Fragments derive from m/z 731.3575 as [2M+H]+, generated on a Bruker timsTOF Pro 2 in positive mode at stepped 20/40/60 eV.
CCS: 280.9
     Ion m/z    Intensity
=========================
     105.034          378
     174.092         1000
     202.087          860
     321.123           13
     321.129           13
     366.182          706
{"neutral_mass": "365.1739", "formula": "C21H23N3O3", "rdbe": "12", "smiles": "CCNC(=O)c1ccc(NC(=O)C2CCCN2C(=O)c2ccccc2)cc1", "name": "1-benzoyl-N-[4-(ethylcarbamoyl)phenyl]pyrrolidine-2-carboxamide"}
